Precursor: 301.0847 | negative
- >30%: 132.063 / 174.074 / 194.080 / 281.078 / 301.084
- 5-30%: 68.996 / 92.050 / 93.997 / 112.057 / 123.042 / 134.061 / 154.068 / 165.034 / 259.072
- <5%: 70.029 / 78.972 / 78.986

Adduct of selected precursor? [M-H]-. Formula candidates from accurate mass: C11H21F2O3PS (+0.9 ppm), C10H17F3N2O3S (+2.6 ppm), C18H19ClS (+7.9 ppm); 52 CHNOPSFCl formulas within 10 ppm. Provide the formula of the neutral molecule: C10H17F3N2O3S. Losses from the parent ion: FH (hydrogen fluoride) to 281.078. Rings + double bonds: 2. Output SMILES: CS(=O)(=O)NCCC(=O)N1CCCC(C(F)(F)F)C1. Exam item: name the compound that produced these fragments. N-{3-oxo-3-[3-(trifluoromethyl)piperidin-1-yl]propyl}methanesulfonamide. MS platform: Bruker timsTOF Pro 2. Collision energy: 20/40/60 eV combined. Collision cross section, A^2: 159.9.
